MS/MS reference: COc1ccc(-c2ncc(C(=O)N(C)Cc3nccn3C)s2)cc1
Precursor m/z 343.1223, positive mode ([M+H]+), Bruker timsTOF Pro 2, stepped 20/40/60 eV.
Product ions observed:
+++ [30-100%]: 95.0604, 190.0327. ++ [5-30%]: 133.0527, 218.0275, 343.1225. + [0-5%]: 192.0303.
Ion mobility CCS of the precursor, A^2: 187.4
